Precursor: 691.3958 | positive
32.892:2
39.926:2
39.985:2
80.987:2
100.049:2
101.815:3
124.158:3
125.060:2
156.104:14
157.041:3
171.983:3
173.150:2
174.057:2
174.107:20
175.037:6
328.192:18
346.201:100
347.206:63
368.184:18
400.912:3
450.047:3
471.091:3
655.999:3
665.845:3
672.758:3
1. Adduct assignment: [2M+H]+
2. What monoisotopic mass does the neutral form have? 345.1940
3. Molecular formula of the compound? C20H27NO4
4. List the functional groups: carboxylic acid; amide; methoxy; benzene ring; piperidine
5. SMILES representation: COCC1(C(=O)O)CCCN(C(=O)CC2CC(c3ccccc3)C2)C1
6. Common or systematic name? 3-(methoxymethyl)-1-[2-(3-phenylcyclobutyl)acetyl]piperidine-3-carboxylic acid
7. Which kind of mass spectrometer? Bruker timsTOF Pro 2
8. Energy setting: 40 eV
9. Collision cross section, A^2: 253.1
